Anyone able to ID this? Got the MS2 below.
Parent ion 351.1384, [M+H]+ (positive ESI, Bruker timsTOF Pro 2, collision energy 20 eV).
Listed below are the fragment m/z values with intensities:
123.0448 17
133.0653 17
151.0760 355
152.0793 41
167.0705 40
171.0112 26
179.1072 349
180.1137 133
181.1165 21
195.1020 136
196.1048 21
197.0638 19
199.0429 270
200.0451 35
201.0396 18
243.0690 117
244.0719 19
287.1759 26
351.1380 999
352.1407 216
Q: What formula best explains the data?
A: C17H22N2O4S
Q: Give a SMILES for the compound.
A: O=S(=O)(Nc1ncccc1C)c1cc(OCC)c(C)cc1OCC
Q: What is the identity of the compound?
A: 2,5-diethoxy-4-methyl-N-(3-methylpyridin-2-yl)benzene-1-sulfonamide
